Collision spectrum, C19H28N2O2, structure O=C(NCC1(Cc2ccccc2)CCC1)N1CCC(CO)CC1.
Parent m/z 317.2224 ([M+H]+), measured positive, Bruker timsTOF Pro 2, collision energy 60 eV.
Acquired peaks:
79.055: 63
81.070: 76
91.055: 1000
98.097: 238
115.055: 103
116.108: 208
117.070: 90
CCS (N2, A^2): 176.3
